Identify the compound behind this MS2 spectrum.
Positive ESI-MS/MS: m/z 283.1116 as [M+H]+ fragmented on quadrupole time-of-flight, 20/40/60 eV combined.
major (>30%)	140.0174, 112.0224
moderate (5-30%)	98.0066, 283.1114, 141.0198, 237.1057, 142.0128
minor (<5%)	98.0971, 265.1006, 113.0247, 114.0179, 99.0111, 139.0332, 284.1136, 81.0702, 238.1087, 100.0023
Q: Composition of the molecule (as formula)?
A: C13H18N2O3S
Q: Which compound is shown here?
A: 1-[3-(1,3-thiazol-2-yl)propanamido]cyclohexane-1-carboxylic acid
Q: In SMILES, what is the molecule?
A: C1(NC(=O)CCc2nccs2)(C(=O)O)CCCCC1
